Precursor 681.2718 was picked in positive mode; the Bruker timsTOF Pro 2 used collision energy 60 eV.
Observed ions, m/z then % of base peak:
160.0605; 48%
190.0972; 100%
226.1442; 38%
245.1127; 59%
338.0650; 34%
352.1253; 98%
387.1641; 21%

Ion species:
[2M+Na]+
Write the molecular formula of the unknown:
C14H23N3O4S
What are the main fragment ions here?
190.0972 C10H12N3O+
Which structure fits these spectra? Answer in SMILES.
Cc1nc(C2CCCN(C(=O)C(C)S(=O)(=O)C(C)C)C2)no1
Name:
1-[3-(5-methyl-1,2,4-oxadiazol-3-yl)piperidin-1-yl]-2-(propane-2-sulfonyl)propan-1-one
